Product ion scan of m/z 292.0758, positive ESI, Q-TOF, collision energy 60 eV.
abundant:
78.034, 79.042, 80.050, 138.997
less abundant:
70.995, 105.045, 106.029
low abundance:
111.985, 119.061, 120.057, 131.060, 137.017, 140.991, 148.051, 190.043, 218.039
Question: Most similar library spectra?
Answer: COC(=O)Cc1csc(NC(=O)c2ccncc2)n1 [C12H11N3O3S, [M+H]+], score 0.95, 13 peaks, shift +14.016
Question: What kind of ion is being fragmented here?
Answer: [M+H]+
Question: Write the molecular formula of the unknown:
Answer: C13H13N3O3S
Question: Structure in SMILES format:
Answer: CCOC(=O)Cc1csc(NC(=O)c2ccncc2)n1
